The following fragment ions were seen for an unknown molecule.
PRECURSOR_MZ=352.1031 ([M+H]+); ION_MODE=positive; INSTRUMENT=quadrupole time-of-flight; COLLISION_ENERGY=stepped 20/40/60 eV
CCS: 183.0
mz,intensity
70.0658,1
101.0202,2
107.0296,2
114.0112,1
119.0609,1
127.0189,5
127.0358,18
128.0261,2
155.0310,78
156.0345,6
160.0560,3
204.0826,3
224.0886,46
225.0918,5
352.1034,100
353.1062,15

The [M+H]+ assignment implies a neutral mass of 352.1031 - 1.0073 = 351.0958 Da.
91 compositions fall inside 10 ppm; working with C17H16ClF2N3O (+2.4 ppm; RDBE 10).
MS2 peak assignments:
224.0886 C12H12F2NO+, loss of C5H5ClN2
204.0826 C12H11FNO+, loss of C5H6ClFN2
160.0560 C10H7FN+, loss of C7H10ClFN2O
155.0310 C8H5F2O+, loss of C9H12ClN3
127.0358 C7H5F2+, loss of C10H12ClN3O
Portions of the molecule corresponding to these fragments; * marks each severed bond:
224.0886 *CCN(CC*)C(=O)c1cc(F)c(C)cc1F
155.0310 *C(=O)c1cc(F)c(C)cc1F
127.0358 *c1cc(F)c(C)cc1F
The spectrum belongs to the C17H16ClF2N3O compound Cc1cc(F)c(C(=O)N2CCN(c3ccncc3Cl)CC2)cc1F.
